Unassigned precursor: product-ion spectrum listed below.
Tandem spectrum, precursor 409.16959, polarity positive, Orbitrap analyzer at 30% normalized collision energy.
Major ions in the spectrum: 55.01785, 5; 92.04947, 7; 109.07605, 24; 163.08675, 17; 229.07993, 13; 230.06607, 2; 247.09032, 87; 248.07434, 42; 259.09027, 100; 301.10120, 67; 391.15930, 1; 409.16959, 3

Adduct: [M+H]+
Formula: C22H24N4O2S
Smiles: CC(C)c1ccc(-c2nc(C(=O)NCCC(=O)NCc3cccnc3)cs2)cc1
